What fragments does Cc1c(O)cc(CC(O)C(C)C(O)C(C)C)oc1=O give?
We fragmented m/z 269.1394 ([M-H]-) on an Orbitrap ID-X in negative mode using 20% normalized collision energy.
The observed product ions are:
strong [over 30%]: 95.0499, 139.0398 | medium [5 to 30%]: 71.0499, 113.0606, 153.0918, 269.1382 | weak [up to 5%]: 57.0342, 135.0813, 141.0555
